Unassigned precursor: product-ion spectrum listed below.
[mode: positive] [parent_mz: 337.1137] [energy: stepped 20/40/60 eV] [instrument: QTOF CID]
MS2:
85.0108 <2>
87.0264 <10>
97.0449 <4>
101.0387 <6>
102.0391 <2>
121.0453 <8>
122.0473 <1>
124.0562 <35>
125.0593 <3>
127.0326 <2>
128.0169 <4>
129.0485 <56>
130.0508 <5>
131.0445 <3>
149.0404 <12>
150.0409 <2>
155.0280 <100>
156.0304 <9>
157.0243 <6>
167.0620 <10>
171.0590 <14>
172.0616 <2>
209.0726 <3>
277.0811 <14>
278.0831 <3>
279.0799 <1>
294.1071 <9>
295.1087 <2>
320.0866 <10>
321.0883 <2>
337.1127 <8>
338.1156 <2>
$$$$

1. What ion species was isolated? [M+H]+
2. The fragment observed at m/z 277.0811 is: C14H14FN2OS+
3. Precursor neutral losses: H3N (ammonia) to 320.0866, CHNO (isocyanic acid) to 294.1071
4. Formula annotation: C15H17FN4O2S
5. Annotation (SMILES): C(CC(=O)Nc1nc(C)c(C)s1)(NC(N)=O)c1ccccc1F
6. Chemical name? 3-(carbamoylamino)-N-(4,5-dimethyl-1,3-thiazol-2-yl)-3-(2-fluorophenyl)propanamide
